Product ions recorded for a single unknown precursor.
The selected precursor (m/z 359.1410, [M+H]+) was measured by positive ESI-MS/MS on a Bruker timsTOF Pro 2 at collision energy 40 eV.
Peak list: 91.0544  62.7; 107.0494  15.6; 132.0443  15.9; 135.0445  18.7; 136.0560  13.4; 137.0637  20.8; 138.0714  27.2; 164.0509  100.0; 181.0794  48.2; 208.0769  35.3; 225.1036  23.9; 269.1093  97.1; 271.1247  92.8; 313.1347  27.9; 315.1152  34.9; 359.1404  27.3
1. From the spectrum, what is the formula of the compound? C19H19FN2O4
2. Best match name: (2R)-2-{[3-fluoro-4-(morpholin-4-yl)phenyl]formamido}-2-phenylacetic acid
3. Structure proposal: O=C(NC(C(=O)O)c1ccccc1)c1ccc(N2CCOCC2)c(F)c1
